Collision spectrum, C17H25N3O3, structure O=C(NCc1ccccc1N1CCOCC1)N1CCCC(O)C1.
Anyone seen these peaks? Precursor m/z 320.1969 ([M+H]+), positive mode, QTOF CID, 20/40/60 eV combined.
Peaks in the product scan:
84.0807 ... 17
91.0546 ... 12
118.0656 ... 25
120.0813 ... 14
128.0711 ... 14
131.0731 ... 10
146.0970 ... 24
148.1126 ... 23
164.1073 ... 19
176.1075 ... 100
219.1133 ... 89
320.1972 ... 37
CCS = 172.8
